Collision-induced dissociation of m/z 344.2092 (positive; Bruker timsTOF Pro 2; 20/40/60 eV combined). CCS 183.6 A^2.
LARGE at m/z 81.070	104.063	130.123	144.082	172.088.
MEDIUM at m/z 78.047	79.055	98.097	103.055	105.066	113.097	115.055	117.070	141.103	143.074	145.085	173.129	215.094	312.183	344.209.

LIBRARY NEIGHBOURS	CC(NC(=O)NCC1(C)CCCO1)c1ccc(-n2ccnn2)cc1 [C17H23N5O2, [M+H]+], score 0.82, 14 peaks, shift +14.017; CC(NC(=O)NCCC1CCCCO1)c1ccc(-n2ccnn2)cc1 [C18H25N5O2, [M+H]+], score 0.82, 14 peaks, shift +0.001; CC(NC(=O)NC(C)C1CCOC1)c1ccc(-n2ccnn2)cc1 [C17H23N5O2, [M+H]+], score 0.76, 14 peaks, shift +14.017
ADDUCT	[M+H]+
CANDIDATE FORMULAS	C10H27ClFN9O (+2.4 ppm), C18H25N5O2 (+3.2 ppm), C14H30FNO7 (+3.8 ppm); 27 CHNOPSFCl formulas within 10 ppm
FORMULA	C18H25N5O2
SMILES	C(C)(NC(=O)NCC1(COC)CCC1)c1ccc(-n2ccnn2)cc1
